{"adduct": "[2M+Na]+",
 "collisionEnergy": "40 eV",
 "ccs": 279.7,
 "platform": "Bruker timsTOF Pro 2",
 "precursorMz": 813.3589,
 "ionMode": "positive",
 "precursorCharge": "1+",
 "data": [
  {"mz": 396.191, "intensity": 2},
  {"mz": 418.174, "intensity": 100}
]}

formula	C22H25N3O4
